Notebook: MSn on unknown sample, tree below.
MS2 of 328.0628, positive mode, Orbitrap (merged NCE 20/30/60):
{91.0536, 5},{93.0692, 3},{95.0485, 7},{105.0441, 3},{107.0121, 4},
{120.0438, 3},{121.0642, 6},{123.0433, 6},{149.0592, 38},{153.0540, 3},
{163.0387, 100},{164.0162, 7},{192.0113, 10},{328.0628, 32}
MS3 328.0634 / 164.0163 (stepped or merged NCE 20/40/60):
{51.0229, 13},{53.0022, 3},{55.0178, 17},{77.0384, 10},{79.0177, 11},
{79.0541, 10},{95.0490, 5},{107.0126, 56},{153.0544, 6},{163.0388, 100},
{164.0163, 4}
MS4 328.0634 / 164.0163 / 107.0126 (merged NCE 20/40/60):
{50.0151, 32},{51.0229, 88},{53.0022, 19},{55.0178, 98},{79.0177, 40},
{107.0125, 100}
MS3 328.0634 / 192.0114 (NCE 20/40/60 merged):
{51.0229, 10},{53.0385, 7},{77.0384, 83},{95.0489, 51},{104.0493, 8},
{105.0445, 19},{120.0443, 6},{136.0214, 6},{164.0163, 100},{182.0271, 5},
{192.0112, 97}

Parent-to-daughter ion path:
C17H14NO4S+, minus C9H8O3 gives C8H6NOS+
C17H14NO4S+, minus C8H8O2 gives C9H6NO2S+
Ionization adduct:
[M+H]+
Candidate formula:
C17H13NO4S
SMILES:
O=C(CSc1nc2ccccc2o1)c1ccc2c(c1)OCCO2
